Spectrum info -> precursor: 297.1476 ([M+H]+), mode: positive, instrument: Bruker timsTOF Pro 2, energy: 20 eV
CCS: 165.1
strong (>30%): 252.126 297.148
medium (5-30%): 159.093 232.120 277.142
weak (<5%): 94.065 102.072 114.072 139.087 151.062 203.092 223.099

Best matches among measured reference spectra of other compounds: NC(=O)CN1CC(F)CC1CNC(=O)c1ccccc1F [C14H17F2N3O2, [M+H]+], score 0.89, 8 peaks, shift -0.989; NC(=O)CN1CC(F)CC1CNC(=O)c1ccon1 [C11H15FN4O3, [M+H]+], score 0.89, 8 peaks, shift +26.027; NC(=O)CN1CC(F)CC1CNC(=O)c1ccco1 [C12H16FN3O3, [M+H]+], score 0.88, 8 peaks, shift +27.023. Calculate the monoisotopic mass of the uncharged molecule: 296.1397. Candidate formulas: C14H20F4O2 (+1.3 ppm), C12H17FN6O2 (+2.1 ppm), C7H18ClFN10 (+5.0 ppm), C13H26Cl2N2O (-6.4 ppm), C11H21FN2O6 (+6.6 ppm); 29 CHNOPSFCl formulas within 10 ppm. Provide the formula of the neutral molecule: C12H17FN6O2. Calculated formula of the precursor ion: C12H18FN6O2+. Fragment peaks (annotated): 277.142 C12H17N6O2+, 252.126 C11H15FN5O+, 159.093 C7H12FN2O+. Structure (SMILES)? NC(=O)CN1CC(F)CC1CNC(=O)c1nccnc1N.
